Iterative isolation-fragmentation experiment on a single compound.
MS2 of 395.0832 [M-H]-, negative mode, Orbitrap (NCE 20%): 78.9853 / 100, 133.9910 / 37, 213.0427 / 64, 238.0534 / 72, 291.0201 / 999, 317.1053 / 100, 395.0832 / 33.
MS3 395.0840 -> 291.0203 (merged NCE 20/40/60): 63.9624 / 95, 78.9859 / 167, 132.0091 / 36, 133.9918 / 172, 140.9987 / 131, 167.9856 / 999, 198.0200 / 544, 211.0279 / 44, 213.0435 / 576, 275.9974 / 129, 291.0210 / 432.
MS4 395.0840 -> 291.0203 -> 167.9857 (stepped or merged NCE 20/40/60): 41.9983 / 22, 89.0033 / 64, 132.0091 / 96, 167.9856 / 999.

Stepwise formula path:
C18H20ClN2O4S- -(C8H8)-> C10H12ClN2O4S- -(C3H9NO2S)-> C7H3ClNO2-
formula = C18H21ClN2O4S
smiles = COc1ccc(NC(=O)CN(CCc2ccccc2)S(C)(=O)=O)cc1Cl
